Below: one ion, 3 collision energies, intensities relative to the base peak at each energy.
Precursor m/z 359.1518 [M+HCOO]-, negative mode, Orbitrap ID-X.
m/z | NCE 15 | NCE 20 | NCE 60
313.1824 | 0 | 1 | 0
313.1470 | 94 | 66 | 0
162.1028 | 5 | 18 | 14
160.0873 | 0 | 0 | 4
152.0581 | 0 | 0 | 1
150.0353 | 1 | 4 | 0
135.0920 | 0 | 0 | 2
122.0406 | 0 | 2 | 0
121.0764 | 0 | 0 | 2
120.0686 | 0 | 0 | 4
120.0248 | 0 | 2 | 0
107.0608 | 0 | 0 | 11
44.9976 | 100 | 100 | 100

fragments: 313.1470 C17H18FN4O-; 162.1028 C9H12N3-; 107.0608 C6H7N2-
formula: C17H19FN4O
smiles: O=C(NCc1ccc(F)cc1)N1CCn2nc(C3CC3)cc2C1
